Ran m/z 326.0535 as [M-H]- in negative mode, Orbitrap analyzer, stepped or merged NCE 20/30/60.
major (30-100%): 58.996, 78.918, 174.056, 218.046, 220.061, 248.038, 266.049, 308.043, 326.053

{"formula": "C14H17NO4S2", "fragments": "308.043 C14H14NO3S2-, 266.049 C12H12NO4S-, 218.046 C11H8NO4-, 58.996 C2H3S-", "smiles": "O=C(NCC1(O)CSCCSC1)c1ccc2c(c1)OCO2"}
